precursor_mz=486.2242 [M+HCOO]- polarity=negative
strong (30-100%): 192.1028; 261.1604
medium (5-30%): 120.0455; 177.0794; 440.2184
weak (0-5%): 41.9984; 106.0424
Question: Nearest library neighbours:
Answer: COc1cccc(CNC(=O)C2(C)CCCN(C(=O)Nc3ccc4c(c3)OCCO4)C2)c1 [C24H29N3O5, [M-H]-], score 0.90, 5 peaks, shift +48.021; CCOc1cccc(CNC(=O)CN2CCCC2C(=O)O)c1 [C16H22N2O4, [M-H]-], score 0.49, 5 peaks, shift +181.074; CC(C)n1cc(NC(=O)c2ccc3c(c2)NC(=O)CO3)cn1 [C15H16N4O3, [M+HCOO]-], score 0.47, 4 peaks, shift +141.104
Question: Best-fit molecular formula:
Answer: C24H31N3O5
Question: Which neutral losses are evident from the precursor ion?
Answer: CH2O2 (formic acid from the adduct) to 440.2184
Question: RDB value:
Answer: 11
Question: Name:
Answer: N1-(3,5-DIMETHOXYPHENYL)-N3-[(3-METHOXYPHENYL)METHYL]-3-METHYLPIPERIDINE-1,3-DICARBOXAMIDE
Question: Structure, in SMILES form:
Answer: c1(NC(=O)N2CCCC(C)(C(=O)NCc3cccc(OC)c3)C2)cc(OC)cc(OC)c1
Question: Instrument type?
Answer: Orbitrap ID-X, MSn scans merged into one pseudo-MS2
Question: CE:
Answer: merged NCE 15/20/40/60
